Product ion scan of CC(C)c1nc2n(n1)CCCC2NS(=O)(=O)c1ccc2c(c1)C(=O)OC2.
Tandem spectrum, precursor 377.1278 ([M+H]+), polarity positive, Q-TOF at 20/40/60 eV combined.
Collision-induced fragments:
377.129	100
179.130	2
164.119	83
122.072	6
97.077	7
95.061	3
70.065	2
68.050	12
Collision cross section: 191.4
